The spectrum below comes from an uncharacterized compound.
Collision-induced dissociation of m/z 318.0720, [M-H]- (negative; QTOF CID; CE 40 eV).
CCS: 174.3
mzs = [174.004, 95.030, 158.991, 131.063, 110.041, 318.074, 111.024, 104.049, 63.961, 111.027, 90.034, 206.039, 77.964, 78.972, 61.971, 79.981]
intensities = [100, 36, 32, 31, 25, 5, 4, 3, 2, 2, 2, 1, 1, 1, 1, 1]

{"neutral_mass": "319.0791", "precursor_ion": "C15H13FN3O2S-", "fragments": "174.004 C6H5FNO2S-; 95.030 C6H4F-", "formula": "C15H14FN3O2S", "rdbe": "10", "groups": "sulfonamide, benzene ring, pyridine, imidazole, aryl fluoride", "smiles": "Cc1cccc2nc(CNS(=O)(=O)c3ccc(F)cc3)cn12"}
